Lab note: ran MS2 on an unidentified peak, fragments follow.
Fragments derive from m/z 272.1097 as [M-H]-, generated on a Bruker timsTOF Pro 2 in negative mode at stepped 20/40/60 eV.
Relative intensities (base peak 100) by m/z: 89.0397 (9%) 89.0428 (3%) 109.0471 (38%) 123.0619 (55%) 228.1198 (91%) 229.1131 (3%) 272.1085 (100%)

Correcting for [M-H]-, the parent compound comes out at 272.1097 + 1.0073 = 273.1170 Da.
Formula: C16H16FNO2, +1.7 ppm, RDBE 9 (one of 21 candidates at 10 ppm).
Reading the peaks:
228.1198 C15H15FN-, loss of carbon dioxide (CO2)
123.0619 C8H8F-, loss of C8H7NO2
109.0471 C7H6F-, loss of C9H9NO2
89.0397 C7H5-, loss of C9H10FNO2
All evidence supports C16H16FNO2 with the connectivity Cc1ccc(F)c(CNCc2ccc(C(=O)O)cc2)c1.
